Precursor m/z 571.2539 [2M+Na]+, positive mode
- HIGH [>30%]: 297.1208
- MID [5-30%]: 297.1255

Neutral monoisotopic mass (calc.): 274.1317
What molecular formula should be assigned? C15H18N2O3
MS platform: Bruker timsTOF Pro 2
Energy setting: 20 eV
Collision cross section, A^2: 231.8
